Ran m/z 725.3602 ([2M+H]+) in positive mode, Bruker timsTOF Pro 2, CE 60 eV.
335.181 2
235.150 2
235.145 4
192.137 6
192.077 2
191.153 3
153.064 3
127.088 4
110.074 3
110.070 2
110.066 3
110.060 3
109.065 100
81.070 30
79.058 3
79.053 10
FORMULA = C18H26N4O2S
FRAGMENTS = 192.137 C12H18NO+; 127.088 C6H11N2O+; 109.065 C7H9O+; 81.070 C6H9+; 79.053 C6H7+
SMILES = CC(C)c1nnsc1C(=O)NC1CCN(C(=O)C23CCCC2C3)CC1
